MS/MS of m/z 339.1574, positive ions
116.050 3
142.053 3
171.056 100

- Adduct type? [M+H]+
- Chemical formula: C17H18N6O2
- Fragmentation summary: 171.056 C10H7N2O+
- Annotation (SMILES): COC1CC(c2ncn[nH]2)N(C(=O)c2ccn(-c3ccccc3)n2)C1
- Which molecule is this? 5-[(2S,4R)-4-methoxy-1-(1-phenyl-1H-pyrazole-3-carbonyl)pyrrolidin-2-yl]-1H-1,2,4-triazole
- Instrument: Bruker timsTOF Pro 2
- Collision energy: 40 eV
